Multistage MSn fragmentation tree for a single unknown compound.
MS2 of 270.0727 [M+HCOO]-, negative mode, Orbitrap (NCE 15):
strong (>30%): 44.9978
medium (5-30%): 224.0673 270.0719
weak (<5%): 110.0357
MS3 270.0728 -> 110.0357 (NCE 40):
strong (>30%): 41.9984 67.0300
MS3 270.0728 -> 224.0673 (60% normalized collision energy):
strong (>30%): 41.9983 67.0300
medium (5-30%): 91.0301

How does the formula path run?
C10H12N3O6- -(C6H8O5)-> C4H4N3O-
C10H12N3O6- -(CH2O2)-> C9H10N3O4-
{"formula": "C9H11N3O4", "smiles": "N=c1ccn2c(n1)OC1C(O)C(CO)OC12"}
